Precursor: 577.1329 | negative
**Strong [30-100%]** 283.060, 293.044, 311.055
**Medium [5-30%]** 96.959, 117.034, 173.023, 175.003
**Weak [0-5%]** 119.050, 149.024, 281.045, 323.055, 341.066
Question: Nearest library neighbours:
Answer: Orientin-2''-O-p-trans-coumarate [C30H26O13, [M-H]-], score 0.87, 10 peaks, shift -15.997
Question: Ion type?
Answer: [M-H]-
Question: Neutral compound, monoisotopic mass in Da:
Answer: 578.1424
Question: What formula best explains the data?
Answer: C30H26O12
Question: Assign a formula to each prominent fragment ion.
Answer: 311.055 C17H11O6-, 293.044 C17H9O5-, 283.060 C16H11O5-, 175.003 C9H3O4-, 117.034 C8H5O-
Question: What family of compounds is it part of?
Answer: Phenylpropanoids and polyketides > Flavonoids
Question: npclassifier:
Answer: Shikimates and Phenylpropanoids / Flavonoids / Flavones
Question: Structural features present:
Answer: ester, phenol, alcohol, benzene ring
Question: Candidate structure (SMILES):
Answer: O=C(C=Cc1ccc(O)cc1)OC1C(c2c(O)cc(O)c3c(=O)cc(-c4ccc(O)cc4)oc23)OC(CO)C(O)C1O
Question: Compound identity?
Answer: Vitexin 2''-O-p-coumarate
Question: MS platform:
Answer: Orbitrap ID-X
Question: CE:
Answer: NCE 60
